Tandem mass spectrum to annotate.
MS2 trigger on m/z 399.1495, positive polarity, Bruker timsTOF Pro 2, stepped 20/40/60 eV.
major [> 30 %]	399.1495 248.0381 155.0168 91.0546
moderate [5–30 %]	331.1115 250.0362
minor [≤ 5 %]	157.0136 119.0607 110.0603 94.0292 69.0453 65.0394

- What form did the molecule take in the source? [M+H]+
- What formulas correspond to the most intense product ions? 331.1115 C17H19N2O3S+; 248.0381 C12H10NO3S+; 155.0168 C7H7O2S+; 91.0546 C7H7+
- What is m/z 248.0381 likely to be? C12H10NO3S+
- MolecularFormula: C20H22N4O3S
- Degree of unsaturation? 12
- Groups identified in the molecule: amide; benzene ring; piperidine; imidazole
- Annotated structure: Cc1ccc(S(=O)(=O)n2ccc(C(=O)N3CCC(n4ccnc4)CC3)c2)cc1
